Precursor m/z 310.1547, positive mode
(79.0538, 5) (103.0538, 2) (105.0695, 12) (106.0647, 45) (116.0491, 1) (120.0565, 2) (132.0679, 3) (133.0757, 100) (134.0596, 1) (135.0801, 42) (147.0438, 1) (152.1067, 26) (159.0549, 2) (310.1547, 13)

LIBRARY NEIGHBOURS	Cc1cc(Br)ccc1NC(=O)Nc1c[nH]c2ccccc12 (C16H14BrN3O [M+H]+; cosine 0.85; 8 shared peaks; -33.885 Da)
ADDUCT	[M+H]+
NEUTRAL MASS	309.1477
CANDIDATE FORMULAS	C8H17F2N9O2 (+0.3 ppm), C10H20F5N3O2 (-0.5 ppm), C18H19N3O2 (-1.0 ppm), C15H23ClF3N (+1.0 ppm), C9H21FN7O2P (-1.3 ppm); 14 CHNOPSFCl formulas within 5 ppm
FORMULA	C18H19N3O2
FRAGMENTS	135.0801 C9H11O+, 133.0757 C8H9N2+, 106.0647 C7H8N+
SMILES	COc1cccc(CCNC(=O)Nc2c[nH]c3ccccc23)c1
INSTRUMENT	Orbitrap ID-X
COLLISION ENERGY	merged NCE 20/30/60
